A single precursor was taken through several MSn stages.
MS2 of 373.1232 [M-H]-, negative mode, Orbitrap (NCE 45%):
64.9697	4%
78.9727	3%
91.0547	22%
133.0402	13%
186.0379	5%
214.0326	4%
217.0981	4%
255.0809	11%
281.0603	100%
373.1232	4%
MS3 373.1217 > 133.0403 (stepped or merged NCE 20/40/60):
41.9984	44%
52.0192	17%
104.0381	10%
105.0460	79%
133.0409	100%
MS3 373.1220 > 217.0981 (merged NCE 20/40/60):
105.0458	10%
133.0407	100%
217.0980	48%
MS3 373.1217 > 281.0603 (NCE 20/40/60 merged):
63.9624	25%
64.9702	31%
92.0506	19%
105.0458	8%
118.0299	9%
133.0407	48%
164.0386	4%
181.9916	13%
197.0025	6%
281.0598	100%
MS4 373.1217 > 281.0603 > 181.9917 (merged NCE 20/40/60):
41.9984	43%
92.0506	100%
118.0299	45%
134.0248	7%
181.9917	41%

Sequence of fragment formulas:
C19H21N2O4S- -(C7H8)-> C12H13N2O4S- -(C5H9NO)-> C7H4NO3S-
{"formula": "C19H22N2O4S", "smiles": "O=C(Cc1ccccc1)Nc1ccc(S(=O)(=O)NCC2CCCO2)cc1"}
